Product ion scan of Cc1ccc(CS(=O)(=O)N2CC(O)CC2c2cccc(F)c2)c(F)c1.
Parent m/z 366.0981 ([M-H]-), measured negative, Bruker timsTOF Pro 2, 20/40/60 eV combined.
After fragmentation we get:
strong (>30%): 187.0239 [C8H8FO2S-]
medium (5-30%): 63.9635 [O2S-] 121.0642 123.0612 [C8H8F-] 130.0659 [C9H8N-] 244.0448 [C10H11FNO3S-]
weak (<5%): 160.0562 [C10H7FN-] 176.0716 185.0290 226.0365
